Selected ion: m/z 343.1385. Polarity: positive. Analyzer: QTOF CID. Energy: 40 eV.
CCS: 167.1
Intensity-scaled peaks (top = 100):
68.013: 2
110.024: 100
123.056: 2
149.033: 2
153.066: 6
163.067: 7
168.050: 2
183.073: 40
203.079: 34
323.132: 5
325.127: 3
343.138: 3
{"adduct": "[M+H]+", "formula": "C15H17F3N4O2", "smiles": "Cc1ocnc1C(=O)N(C)CC1CCc2nc(C(F)(F)F)cn2C1"}
